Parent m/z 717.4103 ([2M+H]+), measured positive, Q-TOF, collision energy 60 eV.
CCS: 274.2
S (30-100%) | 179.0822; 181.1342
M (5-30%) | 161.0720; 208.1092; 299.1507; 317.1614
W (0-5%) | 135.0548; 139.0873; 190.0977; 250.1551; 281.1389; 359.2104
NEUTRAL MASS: 358.2005
FORMULA: C19H26N4O3
FRAGMENTS: 317.1614 C16H21N4O3+; 299.1507 C16H19N4O2+; 208.1092 C10H14N3O2+; 181.1342 C10H17N2O+; 179.0822 C9H11N2O2+
GROUPS: amide, pyrazole
SMILES: C1c2c(C(=O)N(Cc3cc(C4CC4)on3)C(C)C)n[nH]c2C(C)OC1C
